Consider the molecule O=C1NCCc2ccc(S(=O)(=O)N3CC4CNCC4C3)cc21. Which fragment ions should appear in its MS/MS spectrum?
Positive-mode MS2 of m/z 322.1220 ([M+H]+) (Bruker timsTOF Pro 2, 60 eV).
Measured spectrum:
minor (below 5%): 111.092 [C6H11N2+]; 93.058 [C6H7N+]; 78.034 [C5H4N+]; 67.042 [C4H5N+]. moderate (5-30%): 117.058 [C8H7N+]; 91.055 [C7H7+]; 80.050 [C5H6N+]. major (above 30% of base peak): 146.061 [C9H8NO+]; 118.066 [C8H8N+]; 94.065 [C6H8N+]; 82.066 [C5H8N+].
CCS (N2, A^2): 174.8
